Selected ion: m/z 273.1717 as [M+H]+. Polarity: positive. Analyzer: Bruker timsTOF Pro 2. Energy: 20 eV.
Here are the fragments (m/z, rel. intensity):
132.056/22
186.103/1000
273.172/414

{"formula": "C15H20N4O", "fragments": "186.103 C11H12N3+", "neutral_losses": "C4H9NO (morpholine) to 186.103", "groups": "tertiary amine, nitrile, pyridine, morpholine, pyrrolidine", "smiles": "N#Cc1cccc(N2CCCC2CN2CCOCC2)n1"}
